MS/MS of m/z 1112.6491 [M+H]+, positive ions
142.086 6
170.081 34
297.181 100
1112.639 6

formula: C57H89N7O15
fragments: 297.181 C15H25N2O4+; 170.081 C8H12NO3+; 142.086 C7H12NO2+
rdbe: 17
class: Peptidomimetics
smiles: CCC(C)C1NC(=O)C(NC(=O)C(CC(C)C)N(C)C(=O)C2CCCN2C(=O)C(C)O)C(C)OC(=O)C(Cc2ccc(OC)cc2)N(C)C(=O)C2CCCN2C(=O)C(CC(C)C)NC(=O)C(C)C(=O)C(C(C)C)OC(=O)CC1O
name: Didemnin B
instrument: Orbitrap ID-X
collision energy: 20% (normalized)
